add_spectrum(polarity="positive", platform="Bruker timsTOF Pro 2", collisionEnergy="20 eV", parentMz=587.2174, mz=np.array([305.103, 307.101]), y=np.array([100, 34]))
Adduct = [2M+Na]+
Formula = C14H19ClN2O2
Rdbe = 6
